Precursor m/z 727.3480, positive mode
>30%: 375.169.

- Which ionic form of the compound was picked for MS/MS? [2M+Na]+
- Give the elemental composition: C21H24N2O3
- Which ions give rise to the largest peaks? 375.169 C21H24N2NaO3+
- MS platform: Bruker timsTOF Pro 2
- Energy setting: 40 eV
- CCS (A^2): 268.9
